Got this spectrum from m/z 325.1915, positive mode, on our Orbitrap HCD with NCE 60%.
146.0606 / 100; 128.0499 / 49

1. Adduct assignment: [M+H]+
2. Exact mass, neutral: 324.1838
3. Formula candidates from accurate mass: C20H24N2O2 (+1.4 ppm), C15H27F3N2S (-1.5 ppm), C17H25FN2O3 (-2.2 ppm), C10H25FN8OS (-4.3 ppm); 14 CHNOPSFCl formulas within 5 ppm
4. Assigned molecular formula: C20H24N2O2
5. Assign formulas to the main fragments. 128.0499 C9H6N+
6. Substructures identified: amide, benzene ring, pyridine, piperidine
7. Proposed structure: O=C(c1nccc2ccccc12)N1CCC(C2CCOCC2)CC1
8. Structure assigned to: 1-[4-(oxan-4-yl)piperidine-1-carbonyl]isoquinoline
